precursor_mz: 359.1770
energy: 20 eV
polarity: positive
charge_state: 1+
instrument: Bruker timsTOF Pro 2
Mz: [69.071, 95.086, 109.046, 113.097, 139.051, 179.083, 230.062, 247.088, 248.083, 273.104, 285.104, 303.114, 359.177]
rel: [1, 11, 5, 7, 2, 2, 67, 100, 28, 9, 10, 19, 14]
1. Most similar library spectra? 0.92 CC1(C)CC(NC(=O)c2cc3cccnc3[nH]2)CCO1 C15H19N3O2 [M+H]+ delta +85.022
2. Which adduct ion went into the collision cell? [M+H]+
3. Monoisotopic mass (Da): 358.1693
4. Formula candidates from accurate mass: C12H25ClF2N6O2 (+0.5 ppm), C20H23FN2O3 (+1.3 ppm), C13H20F2N8O2 (+5.6 ppm), C10H27N6O6P (-9.1 ppm); 65 CHNOPSFCl formulas within 10 ppm
5. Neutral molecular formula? C20H23FN2O3
6. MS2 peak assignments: 303.114 C16H16FN2O3+; 285.104 C16H14FN2O2+; 273.104 C15H14FN2O2+; 247.088 C13H12FN2O2+; 230.062 C13H9FNO2+; 113.097 C7H13O+; 109.046 C7H6F+; 95.086 C7H11+
7. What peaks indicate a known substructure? 109.046 = fluorobenzyl
8. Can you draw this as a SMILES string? CC1(C)CC(NC(=O)c2cccnc2OCc2ccccc2F)CCO1
